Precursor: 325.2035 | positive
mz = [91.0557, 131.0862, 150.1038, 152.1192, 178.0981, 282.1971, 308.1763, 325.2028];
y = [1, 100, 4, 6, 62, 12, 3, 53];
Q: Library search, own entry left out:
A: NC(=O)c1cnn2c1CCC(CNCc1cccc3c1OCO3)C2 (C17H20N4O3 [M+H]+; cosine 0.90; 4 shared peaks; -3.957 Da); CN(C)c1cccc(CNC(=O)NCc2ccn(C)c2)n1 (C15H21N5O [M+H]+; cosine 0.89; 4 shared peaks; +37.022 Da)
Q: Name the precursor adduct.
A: [M+H]+
Q: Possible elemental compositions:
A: C16H25FN4O2 (+0.2 ppm), C13H26F2N4O3 (-3.3 ppm), C19H24N4O (+3.7 ppm), C15H29FO6 (+4.3 ppm), C9H22F2N10O (+5.0 ppm); 22 CHNOPSFCl formulas within 10 ppm
Q: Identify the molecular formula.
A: C19H24N4O
Q: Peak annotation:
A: 178.0981 C9H12N3O+, 152.1192 C8H14N3+, 131.0862 C10H11+
Q: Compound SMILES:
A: O=C(NCc1ccc(C2CC2)cc1)N1CCC(c2c[nH]cn2)CC1
Q: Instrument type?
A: Bruker timsTOF Pro 2
Q: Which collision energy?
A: 20 eV
Q: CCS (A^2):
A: 174.3
